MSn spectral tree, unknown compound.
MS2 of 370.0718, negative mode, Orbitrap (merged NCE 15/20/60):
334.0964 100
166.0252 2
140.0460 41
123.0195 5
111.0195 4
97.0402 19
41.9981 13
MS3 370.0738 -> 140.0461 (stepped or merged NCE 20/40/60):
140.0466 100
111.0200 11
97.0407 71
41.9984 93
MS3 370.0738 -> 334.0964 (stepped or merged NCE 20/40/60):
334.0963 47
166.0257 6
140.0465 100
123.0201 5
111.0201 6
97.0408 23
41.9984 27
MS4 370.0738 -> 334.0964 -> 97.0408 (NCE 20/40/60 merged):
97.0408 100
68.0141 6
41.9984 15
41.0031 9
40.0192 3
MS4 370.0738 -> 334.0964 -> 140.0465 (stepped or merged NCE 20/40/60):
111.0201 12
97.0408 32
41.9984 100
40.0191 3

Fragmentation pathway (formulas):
C16H18Cl2N3O3- -(C11H12Cl2O)-> C5H6N3O2-
C16H18Cl2N3O3- -(ClH)-> C16H17ClN3O3- -(C12H12ClNO2)-> C4H5N2O-
C16H18Cl2N3O3- -(ClH)-> C16H17ClN3O3- -(C11H11ClO)-> C5H6N3O2-
Adduct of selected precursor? [M+Cl]-
Elemental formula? C16H18ClN3O3
SMILES: CCCC(C(=O)NCc1cc(=O)[nH]c(=O)[nH]1)c1ccc(Cl)cc1
